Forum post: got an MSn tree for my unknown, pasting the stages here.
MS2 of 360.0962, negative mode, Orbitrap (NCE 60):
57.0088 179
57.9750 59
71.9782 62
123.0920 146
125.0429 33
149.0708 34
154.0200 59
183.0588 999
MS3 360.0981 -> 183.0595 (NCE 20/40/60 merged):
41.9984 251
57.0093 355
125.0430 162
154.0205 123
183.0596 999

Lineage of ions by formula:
C15H23ClN3OS2- -(C7H12ClNS)-> C8H11N2OS-
ADDUCT	[M+Cl]-
FORMULA	C15H23N3OS2
SMILES	CCc1c(C(=O)NNC(=S)NC2CCCCC2)csc1C
